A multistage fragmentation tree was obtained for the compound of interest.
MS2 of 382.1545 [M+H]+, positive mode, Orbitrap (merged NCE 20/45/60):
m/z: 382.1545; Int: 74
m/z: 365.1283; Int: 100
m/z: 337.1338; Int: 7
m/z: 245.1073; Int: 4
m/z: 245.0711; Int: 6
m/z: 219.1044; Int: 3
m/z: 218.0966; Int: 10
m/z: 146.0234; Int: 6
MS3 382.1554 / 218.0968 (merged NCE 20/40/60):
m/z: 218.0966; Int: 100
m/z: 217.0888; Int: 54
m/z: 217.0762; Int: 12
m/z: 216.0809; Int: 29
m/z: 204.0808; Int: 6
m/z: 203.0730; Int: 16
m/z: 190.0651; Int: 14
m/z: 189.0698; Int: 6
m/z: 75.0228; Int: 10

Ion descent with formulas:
C24H20N3O2+, minus C8H8N2O2 gives C16H12N+
{"formula": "C24H19N3O2", "smiles": "Cc1ccc(-c2cc(C(=O)Nc3ccccc3C(N)=O)c3ccccc3n2)cc1"}
